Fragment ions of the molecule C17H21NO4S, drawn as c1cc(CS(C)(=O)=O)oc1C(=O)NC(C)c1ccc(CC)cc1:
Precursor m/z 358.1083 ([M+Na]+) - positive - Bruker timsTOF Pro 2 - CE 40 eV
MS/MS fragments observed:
M/Z:
81.0338 109.0289 146.0248 147.0274 174.0941 185.0900 185.0975 279.1232
abundance:
0.297 0.076 0.026 0.043 0.048 0.037 0.295 1.000
Ion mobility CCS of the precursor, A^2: 192.1
